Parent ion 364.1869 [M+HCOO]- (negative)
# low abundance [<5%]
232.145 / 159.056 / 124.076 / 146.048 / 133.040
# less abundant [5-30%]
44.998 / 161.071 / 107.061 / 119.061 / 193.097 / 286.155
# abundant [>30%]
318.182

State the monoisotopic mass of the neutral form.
319.1896
Assigned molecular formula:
C17H25N3O3
Which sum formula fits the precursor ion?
C18H26N3O5-
Annotate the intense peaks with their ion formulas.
318.182 C17H24N3O3-; 161.071 C9H9N2O-; 107.061 C6H7N2-
Predicted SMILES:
COC(C)C(=O)Nc1cccc(NC(=O)CCC2CCNC2)c1
Instrument:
Orbitrap ID-X
Collision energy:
merged NCE 15/20/60
